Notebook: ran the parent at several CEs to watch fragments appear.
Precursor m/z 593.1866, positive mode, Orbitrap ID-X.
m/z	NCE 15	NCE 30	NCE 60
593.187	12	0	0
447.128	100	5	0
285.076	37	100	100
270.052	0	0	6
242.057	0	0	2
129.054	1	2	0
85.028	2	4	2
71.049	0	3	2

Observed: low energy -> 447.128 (C22H23O10+) base peak; high energy -> 285.076 (C16H13O5+) base peak.
1. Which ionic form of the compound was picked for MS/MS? [M+H]+
2. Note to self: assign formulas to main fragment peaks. 447.128 C22H23O10+, 285.076 C16H13O5+
3. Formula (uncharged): C28H32O14
4. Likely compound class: Phenylpropanoids and polyketides > Flavonoids
5. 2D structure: COc1ccc(-c2cc(=O)c3c(O)cc(OC4OC(COC5OC(C)C(O)C(O)C5O)C(O)C(O)C4O)cc3o2)cc1
6. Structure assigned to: Linarin
7. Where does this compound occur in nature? Buddleja officinalis, Cirsium japonicum and others
